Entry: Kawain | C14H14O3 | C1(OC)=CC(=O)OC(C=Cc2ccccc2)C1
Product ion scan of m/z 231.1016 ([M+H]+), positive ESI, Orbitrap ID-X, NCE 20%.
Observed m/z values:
strong (>30%): 115.054 [C9H7+] 185.096 [C13H13O+] 153.069 [C12H9+]
medium (5-30%): 181.064 [C13H9O+] 155.085 [C12H11+] 129.069 [C10H9+] 213.091 [C14H13O2+] 199.075 [C13H11O2+]
